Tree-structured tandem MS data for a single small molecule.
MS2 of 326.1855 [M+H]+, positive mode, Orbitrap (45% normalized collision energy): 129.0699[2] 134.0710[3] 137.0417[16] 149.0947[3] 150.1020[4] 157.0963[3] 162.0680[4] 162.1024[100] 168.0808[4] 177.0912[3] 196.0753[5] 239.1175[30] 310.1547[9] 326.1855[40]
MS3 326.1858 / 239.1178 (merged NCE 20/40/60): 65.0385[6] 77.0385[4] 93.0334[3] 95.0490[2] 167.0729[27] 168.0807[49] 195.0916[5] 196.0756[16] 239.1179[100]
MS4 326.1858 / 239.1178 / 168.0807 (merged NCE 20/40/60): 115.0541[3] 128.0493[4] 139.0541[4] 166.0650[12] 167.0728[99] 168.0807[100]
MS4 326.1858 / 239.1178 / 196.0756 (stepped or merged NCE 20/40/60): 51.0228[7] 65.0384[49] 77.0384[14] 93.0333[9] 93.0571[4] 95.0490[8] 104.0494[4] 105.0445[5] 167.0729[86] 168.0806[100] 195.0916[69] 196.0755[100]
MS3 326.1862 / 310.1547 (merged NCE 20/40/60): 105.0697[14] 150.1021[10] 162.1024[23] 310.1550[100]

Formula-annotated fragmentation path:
C19H24N3O2+, minus CH4 gives C18H20N3O2+
{"formula": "C19H23N3O2", "smiles": "COc1cc2c(cc1OC)CN(c1ncnc3c1CCCC3)CC2"}
